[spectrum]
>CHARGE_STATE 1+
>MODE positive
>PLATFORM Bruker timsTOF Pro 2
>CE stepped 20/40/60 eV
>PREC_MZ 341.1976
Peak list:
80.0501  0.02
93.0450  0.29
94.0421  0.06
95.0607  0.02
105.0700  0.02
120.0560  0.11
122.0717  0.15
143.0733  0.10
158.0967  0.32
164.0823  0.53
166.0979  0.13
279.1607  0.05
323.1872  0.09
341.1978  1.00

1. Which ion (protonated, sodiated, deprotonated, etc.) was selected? [M+H]+
2. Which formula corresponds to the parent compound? C19H24N4O2
3. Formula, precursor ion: C19H25N4O2+
4. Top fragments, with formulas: 164.0823 C8H10N3O+, 158.0967 C11H12N+, 122.0717 C6H8N3+
5. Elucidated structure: CCc1ccc(CC)c(NC(=O)c2ccnc(N3CCOCC3)n2)c1
